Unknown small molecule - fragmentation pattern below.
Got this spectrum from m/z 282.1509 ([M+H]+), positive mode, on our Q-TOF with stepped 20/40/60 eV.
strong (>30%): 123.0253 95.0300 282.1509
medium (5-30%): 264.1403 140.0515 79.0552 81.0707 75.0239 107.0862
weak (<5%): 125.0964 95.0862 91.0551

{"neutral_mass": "281.1427", "precursor_ion": "C15H21FNO3+", "fragments": "264.1403 C15H19FNO2+; 140.0515 C7H7FNO+; 123.0253 C7H4FO+; 95.0300 C6H4F+; 81.0707 C6H9+", "neutral_losses": "H2O (water) to 264.1403", "formula": "C15H20FNO3", "rdbe": "6", "groups": "amide; alcohol; benzene ring; aryl fluoride", "smiles": "O=C(NC(CCO)C1CCOCC1)c1ccc(F)cc1"}
